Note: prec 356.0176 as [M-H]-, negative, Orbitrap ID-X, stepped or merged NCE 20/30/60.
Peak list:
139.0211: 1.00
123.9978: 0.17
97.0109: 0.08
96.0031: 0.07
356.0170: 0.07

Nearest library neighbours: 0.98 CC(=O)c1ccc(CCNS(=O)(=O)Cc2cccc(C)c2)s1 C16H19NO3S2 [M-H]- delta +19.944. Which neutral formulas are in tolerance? C8H12F5N3O3S2 (+2.4 ppm), C21H5F2NO3 (+3.2 ppm), C15H16ClNO3S2 (-3.2 ppm); 66 CHNOPSFCl formulas within 5 ppm. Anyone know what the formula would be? C15H16ClNO3S2. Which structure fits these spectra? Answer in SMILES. CC(=O)c1ccc(CCNS(=O)(=O)c2cccc(Cl)c2C)s1.
